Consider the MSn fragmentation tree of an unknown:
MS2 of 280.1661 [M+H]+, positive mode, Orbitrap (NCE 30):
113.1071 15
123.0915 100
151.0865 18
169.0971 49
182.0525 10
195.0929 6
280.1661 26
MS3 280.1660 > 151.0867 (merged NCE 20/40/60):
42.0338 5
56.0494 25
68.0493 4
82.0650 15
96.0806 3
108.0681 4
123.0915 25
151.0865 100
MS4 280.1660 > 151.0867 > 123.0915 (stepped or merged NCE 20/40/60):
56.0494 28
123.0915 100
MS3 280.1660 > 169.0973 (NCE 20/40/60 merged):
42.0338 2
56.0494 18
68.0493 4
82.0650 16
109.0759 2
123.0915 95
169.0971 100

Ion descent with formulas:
C14H22N3O3+ -(C6H11NO2)-> C8H11N2O+ -(CO)-> C7H11N2+
Chemical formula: C14H21N3O3. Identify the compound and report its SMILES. Cc1nn(C)c(C)c1CC(=O)N(CC(=O)O)CC1CC1.
